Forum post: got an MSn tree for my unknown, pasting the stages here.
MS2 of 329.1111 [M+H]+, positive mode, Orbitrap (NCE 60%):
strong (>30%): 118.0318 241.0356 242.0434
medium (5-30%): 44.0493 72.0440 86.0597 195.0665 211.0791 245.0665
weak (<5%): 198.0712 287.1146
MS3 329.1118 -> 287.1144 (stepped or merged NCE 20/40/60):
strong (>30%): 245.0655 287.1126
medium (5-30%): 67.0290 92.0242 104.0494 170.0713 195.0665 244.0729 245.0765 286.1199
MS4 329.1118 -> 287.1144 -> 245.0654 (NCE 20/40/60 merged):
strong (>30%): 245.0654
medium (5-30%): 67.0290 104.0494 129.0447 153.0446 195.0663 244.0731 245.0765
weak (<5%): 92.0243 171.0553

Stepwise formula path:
C18H18FN2OS+ -(CNO)-> C17H18FNS+
- Chemical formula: C18H17FN2OS
- Best-matching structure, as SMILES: CC(=O)NCCSc1c(-c2ccc(F)cc2)[nH]c2ccccc12
- Library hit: N-[2-[[2-(4-fluorophenyl)-1H-indol-3-yl]sulfanyl]ethyl]acetamide
